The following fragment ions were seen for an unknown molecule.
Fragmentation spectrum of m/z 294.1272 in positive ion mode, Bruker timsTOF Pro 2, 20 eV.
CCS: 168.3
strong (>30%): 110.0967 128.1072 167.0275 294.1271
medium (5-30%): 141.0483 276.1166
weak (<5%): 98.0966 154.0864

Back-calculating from [M+H]+, 294.1272 - 1.0073 yields a neutral mass of 293.1199 Da.
Entry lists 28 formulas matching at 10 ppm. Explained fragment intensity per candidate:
C14H19N3O2S +0.4 ppm, 100%
C13H21ClFNO3 +1.8 ppm, 100%
C12H21FNO4P +2.4 ppm, 95%
C11H20FN3O3S -3.5 ppm, 65%
Parsimony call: C14H19N3O2S (+0.4 ppm, RDBE 7) beats C13H21ClFNO3, which covers the fragments equally but needs more heteroatom kinds.
Reading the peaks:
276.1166 C14H18N3OS+, loss of water (H2O)
167.0275 C7H7N2OS+, loss of C7H13NO
154.0864 C8H12NO2+, loss of C6H8N2S
141.0483 C6H9N2S+, loss of C8H11NO2
128.1072 C7H14NO+, loss of C7H6N2OS
110.0967 C7H12N+, loss of C7H8N2O2S
Proposed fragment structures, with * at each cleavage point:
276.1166 *CC12CC1CCCN2C(=O)Nc1ccc(SC)cn1
167.0275 *C(=O)Nc1ccc(SC)cn1
154.0864 *C(=O)N1CCCC2CC21CO
141.0483 *Nc1ccc(SC)cn1
The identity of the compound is CSc1ccc(NC(=O)N2CCCC3CC32CO)nc1, formula C14H19N3O2S.
